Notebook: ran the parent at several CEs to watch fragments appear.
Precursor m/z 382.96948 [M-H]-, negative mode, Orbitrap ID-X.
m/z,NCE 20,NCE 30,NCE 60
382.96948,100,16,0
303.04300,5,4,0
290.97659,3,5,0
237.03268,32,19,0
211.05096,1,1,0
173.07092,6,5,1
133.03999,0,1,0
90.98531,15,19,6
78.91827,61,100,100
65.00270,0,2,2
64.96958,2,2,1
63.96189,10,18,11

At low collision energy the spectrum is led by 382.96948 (C14H12BrN2O4S-); at high energy, 78.91827 (Br-) takes over.
Peak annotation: 237.03268 C10H9N2O3S-, 90.98531 C2H3O2S-, 78.91827 Br-, 63.96189 O2S-. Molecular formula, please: C14H13BrN2O4S. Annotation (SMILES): O=C(Nc1cccc(N2CCCS2(=O)=O)c1)c1ccc(Br)o1.
